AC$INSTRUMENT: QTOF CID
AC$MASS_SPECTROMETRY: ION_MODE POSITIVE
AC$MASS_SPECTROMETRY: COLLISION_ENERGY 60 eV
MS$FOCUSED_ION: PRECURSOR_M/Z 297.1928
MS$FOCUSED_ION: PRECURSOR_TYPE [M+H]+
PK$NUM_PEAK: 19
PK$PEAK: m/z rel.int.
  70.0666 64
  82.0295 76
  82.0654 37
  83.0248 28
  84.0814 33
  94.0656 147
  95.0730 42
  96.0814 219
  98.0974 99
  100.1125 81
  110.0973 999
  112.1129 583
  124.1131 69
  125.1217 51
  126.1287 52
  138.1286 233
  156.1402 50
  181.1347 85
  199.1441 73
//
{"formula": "C14H24N4O3", "smiles": "Cc1cc(NC(=O)NCC(O)CN2CCC(C)CC2)on1"}
